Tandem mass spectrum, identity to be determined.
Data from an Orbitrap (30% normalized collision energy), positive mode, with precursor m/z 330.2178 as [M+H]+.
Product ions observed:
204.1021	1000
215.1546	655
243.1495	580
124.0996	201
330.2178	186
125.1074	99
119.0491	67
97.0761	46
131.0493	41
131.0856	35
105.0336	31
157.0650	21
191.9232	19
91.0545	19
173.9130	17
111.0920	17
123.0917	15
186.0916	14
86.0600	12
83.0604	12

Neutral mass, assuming [M+H]+: 330.2178 - 1.0073 = 329.2105 Da.
Got 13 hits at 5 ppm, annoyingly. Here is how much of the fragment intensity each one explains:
C10H29FN7O2P +0.3 ppm, 87%
C11H29ClFN7O -0.3 ppm, 27%
C19H27N3O2 +0.6 ppm, 99%
C9H25F2N9O2 +1.8 ppm, 63%
C14H28ClN7 +3.2 ppm, 35%
We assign C19H27N3O2, which fits the MS/MS peaks best (+0.6 ppm; RDBE = 8).
Given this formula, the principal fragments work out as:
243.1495 C15H19N2O+, loss of morpholine (C4H9NO)
215.1546 C14H19N2+, loss of C5H9NO2
204.1021 C12H14NO2+, loss of C7H14N2
125.1074 C7H13N2+, loss of C12H15NO2
124.0996 C7H12N2+, loss of C12H16NO2
119.0491 C8H7O+, loss of C11H21N3O
97.0761 C5H9N2+, loss of C14H19NO2
Give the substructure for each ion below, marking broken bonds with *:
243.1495 *Cc1ccc(C(=O)N2CCN(C3CC3)CC2)cc1
204.1021 *C(=O)c1ccc(CN2CCOCC2)cc1
125.1074 *N1CCN(C2CC2)CC1
124.0996 *N1CCN(C2CC2)CC1
This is Bavisant (C19H27N3O2): O=C(c1ccc(CN2CCOCC2)cc1)N1CCN(C2CC2)CC1
